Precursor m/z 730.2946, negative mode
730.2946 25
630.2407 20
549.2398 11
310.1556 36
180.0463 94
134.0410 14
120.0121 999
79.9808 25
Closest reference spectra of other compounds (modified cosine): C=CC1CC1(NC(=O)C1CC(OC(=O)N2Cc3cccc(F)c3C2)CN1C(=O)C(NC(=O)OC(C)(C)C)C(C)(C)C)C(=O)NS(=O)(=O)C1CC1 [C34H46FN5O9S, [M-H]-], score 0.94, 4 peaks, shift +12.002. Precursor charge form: [M-H]-. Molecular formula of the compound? C35H46FN5O9S. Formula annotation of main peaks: 180.0463 C9H7FNO2-, 120.0121 C3H6NO2S-. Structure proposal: CC(C)(C)OC(=O)NC1CCCCCC=CC2CC2(C(=O)NS(=O)(=O)C2CC2)NC(=O)C2CC(OC(=O)N3Cc4cccc(F)c4C3)CN2C1=O. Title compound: Danoprevir. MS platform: Orbitrap ID-X. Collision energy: NCE 30%.
